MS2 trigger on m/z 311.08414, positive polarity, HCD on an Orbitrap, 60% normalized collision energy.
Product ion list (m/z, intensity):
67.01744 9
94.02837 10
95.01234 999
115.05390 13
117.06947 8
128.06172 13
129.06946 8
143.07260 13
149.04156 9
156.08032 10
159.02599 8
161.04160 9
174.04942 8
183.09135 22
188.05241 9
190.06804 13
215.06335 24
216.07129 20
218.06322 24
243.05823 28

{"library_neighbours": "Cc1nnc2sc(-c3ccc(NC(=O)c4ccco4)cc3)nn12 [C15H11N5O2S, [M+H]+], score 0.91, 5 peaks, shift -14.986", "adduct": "[M+H]+", "candidate_formulas": "C11H17Cl2FN4O (+1.7 ppm), C17H14N2O2S (-2.4 ppm), C11H19ClN2O4S (+4.7 ppm); 34 CHNOPSFCl formulas within 5 ppm", "formula": "C17H14N2O2S", "fragments": "95.01234 C5H3O2+", "groups": "benzene ring; furan; thiazole", "smiles": "Cn1c2c(sc1=NC(=O)c1ccco1)CCc1ccccc1-2"}
